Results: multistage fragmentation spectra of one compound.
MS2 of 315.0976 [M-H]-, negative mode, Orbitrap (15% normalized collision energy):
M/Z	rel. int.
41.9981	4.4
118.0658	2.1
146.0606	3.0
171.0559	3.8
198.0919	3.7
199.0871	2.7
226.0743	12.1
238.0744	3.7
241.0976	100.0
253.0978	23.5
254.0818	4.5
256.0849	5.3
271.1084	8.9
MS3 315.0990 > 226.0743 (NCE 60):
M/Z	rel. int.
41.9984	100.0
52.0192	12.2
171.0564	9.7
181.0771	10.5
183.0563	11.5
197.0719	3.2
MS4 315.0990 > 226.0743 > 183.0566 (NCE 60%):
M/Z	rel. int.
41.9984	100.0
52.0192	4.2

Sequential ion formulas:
C16H15N2O5- -(C3H5O3)-> C13H10N2O2- -(C2H3O)-> C11H7N2O-
Proposed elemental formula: C16H16N2O5. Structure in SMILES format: CC(NC(=O)c1noc2c1COCC2)(C(=O)O)c1ccccc1.
